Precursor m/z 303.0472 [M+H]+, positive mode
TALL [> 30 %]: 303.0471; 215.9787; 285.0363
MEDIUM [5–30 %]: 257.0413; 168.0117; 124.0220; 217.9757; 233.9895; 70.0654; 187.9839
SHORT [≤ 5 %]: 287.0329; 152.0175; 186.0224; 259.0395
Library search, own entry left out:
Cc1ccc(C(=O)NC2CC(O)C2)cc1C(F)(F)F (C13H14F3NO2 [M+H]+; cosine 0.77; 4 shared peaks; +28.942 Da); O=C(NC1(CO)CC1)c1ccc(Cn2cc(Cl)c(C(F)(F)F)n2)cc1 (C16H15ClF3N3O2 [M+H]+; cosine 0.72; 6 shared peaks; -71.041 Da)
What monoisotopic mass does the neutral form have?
302.0395
From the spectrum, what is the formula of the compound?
C11H14N2O4S2
What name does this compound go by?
2-{[5-(pyrrolidine-1-sulfonyl)pyridin-2-yl]sulfanyl}acetic acid
Give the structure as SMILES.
O=C(O)CSc1ccc(S(=O)(=O)N2CCCC2)cn1
MS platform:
Bruker timsTOF Pro 2
CE:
20 eV
CCS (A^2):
167.1
